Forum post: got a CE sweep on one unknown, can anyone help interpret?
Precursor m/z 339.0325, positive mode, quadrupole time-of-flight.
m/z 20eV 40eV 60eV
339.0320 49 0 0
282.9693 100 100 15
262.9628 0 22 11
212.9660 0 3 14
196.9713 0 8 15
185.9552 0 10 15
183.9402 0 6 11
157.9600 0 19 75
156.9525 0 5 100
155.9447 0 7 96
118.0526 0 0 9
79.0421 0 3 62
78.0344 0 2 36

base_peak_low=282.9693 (C8H7BrF3N2O+); base_peak_high=156.9525 (C5H4BrN+)
Adduct	[M+H]+
Fragments	282.9693 C8H7BrF3N2O+; 262.9628 C8H6BrF2N2O+; 212.9660 C7H6BrN2O+; 196.9713 C7H6BrN2+; 185.9552 C6H5BrNO+; 183.9402 C6H3BrNO+; 157.9600 C5H5BrN+; 156.9525 C5H4BrN+
Formula	C12H14BrF3N2O
Smiles	CC(C)(C)N(CC(F)(F)F)C(=O)c1cncc(Br)c1
